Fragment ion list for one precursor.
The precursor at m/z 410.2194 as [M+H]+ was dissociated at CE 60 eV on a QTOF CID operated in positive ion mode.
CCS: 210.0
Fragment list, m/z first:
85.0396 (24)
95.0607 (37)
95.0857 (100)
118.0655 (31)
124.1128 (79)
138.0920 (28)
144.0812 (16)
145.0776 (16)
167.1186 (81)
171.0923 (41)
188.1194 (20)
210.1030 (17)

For [M+H]+ the neutral molecule weighs 410.2194 - 1.0073 = 409.2121.
Q: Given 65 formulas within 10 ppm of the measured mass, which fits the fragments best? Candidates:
C19H28FN5O4 -1.0 ppm, 97%
C22H27N5O3 +1.8 ppm, 100%
C16H28N9O2P +4.3 ppm, 100%
Rather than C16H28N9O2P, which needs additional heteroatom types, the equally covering C22H27N5O3 is selected (+1.8 ppm, RDBE 12).
Fragment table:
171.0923 C11H11N2+, loss of C11H17N3O3
167.1186 C9H15N2O+, loss of C13H13N3O2
124.1128 C8H14N+, loss of C14H14N4O3
95.0857 C7H11+, loss of C15H17N5O3
95.0607 C5H7N2+, loss of C17H21N3O3
Substructures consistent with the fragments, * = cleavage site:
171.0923 *c1c(C)nn(-c2ccccc2)c1C
95.0857 *C1(*)CCCCCC1
95.0607 *c1c(C)nn(*)c1C
Our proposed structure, Cc1nn(-c2ccccc2)c(C)c1NC(=O)CN1C(=O)NC2(CCCCCC2)C1=O, matches the formula C22H27N5O3.
